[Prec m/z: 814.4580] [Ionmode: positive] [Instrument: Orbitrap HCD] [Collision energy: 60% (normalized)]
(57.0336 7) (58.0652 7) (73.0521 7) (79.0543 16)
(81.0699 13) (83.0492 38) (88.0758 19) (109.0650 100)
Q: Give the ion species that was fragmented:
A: [M+H]+
Q: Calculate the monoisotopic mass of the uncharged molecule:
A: 813.4511
Q: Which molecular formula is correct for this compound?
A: C41H67NO15
Q: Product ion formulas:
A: 109.0650 C7H9O+; 88.0758 C4H10NO+; 83.0492 C5H7O+; 81.0699 C6H9+; 79.0543 C6H7+
Q: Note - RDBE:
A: 9
Q: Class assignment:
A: Organooxygen compounds / Carbohydrates and carbohydrate conjugates
Q: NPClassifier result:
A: Polyketides > Macrolides > Erythromycins
Q: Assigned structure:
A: CCC(=O)OC1CC(=O)OC(C)CC=CC=CC(O)C(C)CC(CC=O)C(OC2OC(C)C(OC3CC(C)(O)C(OC(=O)CC)C(C)O3)C(N(C)C)C2O)C1OC
Q: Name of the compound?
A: Midecamycin
Q: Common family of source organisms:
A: Streptomycetaceae
